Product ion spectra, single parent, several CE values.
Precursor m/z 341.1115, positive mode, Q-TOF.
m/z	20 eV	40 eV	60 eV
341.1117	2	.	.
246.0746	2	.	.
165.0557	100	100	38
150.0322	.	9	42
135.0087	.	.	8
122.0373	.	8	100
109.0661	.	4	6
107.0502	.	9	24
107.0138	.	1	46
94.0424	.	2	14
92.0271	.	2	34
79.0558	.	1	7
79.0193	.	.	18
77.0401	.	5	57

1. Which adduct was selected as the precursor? [M+H]+
2. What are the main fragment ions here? 165.0557 C9H9O3+
3. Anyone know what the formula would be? C16H15F3N2O3
4. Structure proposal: COc1ccc(OC)c(C(=O)N(CC(F)(F)F)c2ccccn2)c1
5. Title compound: 2,5-dimethoxy-N-(pyridin-2-yl)-N-(2,2,2-trifluoroethyl)benzamide
